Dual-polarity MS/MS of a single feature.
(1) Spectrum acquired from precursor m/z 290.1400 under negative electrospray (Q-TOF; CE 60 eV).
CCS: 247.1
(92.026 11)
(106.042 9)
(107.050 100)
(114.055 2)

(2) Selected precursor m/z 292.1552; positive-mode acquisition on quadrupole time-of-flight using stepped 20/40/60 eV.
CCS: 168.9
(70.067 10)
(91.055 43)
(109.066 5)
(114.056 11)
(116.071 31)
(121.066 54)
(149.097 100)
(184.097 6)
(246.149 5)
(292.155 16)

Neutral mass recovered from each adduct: 291.1473 from 290.1400 as [M-H]-; 291.1479 from 292.1552 as [M+H]+.
1. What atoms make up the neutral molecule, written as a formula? C16H21NO4
2. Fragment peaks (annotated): from the [M+H]+ precursor, 149.097 C10H13O+, 121.066 C8H9O+, 116.071 C5H10NO2+, 114.056 C5H8NO2+, 91.055 C7H7+
3. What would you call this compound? 1-[2-(3-methylphenoxy)butanoyl]pyrrolidine-2-carboxylic acid
4. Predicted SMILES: CCC(Oc1cccc(C)c1)C(=O)N1CCCC1C(=O)O
